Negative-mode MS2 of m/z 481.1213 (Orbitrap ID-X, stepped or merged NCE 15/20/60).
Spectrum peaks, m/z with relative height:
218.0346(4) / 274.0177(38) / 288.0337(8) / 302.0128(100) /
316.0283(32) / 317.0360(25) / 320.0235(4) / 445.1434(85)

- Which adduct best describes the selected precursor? [M+Cl]-
- Mass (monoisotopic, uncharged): 446.1521
- Determine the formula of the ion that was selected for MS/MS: C22H24Cl2FN4O3-
- Main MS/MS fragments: 445.1434 C22H23ClFN4O3-; 288.0337 C17H7ClN3-; 274.0177 C16H5ClN3-
- What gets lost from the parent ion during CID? ClH (hydrogen chloride) to 445.1434
- Molecular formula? C22H24ClFN4O3
- Compound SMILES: COc1cc2ncnc(Nc3ccc(F)c(Cl)c3)c2cc1OCCCN1CCOCC1
- Compound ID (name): Gefitinib
